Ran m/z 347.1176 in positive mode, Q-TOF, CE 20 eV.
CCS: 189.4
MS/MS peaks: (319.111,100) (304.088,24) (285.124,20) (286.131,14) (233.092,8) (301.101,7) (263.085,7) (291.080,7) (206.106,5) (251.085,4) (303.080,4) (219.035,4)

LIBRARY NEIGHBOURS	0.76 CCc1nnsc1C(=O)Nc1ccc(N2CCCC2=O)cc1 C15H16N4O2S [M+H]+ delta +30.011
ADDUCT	[M+H]+
CANDIDATE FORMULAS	C16H18N4O3S (+1.0 ppm), C8H14F4N8O3 (-6.3 ppm), C13H28Cl2N2S2 (+9.3 ppm); 89 CHNOPSFCl formulas within 10 ppm
FORMULA	C16H18N4O3S
RDBE	10
GROUPS	amide, lactam, methoxy, benzene ring
SMILES	CCc1nnsc1C(=O)Nc1ccc(N2CCCC2=O)c(OC)c1
